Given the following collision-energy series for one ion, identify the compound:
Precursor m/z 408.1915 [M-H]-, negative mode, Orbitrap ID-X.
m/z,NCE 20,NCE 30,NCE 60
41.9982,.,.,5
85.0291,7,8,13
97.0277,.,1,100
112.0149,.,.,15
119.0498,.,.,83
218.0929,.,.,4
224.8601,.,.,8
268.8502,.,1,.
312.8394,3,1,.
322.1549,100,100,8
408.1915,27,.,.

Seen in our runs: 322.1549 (C19H20N3O2-) tops the low-energy scan, 97.0277 (C3H3N3O-) tops the high-energy scan.
Fragments	322.1549 C19H20N3O2-; 119.0498 C8H7O-; 97.0277 C3H3N3O-; 85.0291 C4H5O2-
Formula	C23H27N3O4
Class	Benzene and substituted derivatives / Phenoxyacetic acid derivatives
Smiles	Cc1ccc(Cn2nc(CCCc3ccc(OC(C)(C)C(=O)O)cc3)[nH]c2=O)cc1
